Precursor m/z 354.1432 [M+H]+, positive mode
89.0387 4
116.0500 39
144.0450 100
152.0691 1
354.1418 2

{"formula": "C17H18F3N3O2", "smiles": "CC(=O)N1CC(NC(=O)c2ccc3[nH]ccc3c2)CCC1C(F)(F)F", "name": "N-[1-acetyl-6-(trifluoromethyl)piperidin-3-yl]-1H-indole-5-carboxamide", "instrument": "Bruker timsTOF Pro 2", "collision_energy": "stepped 20/40/60 eV", "ccs": "177.9"}
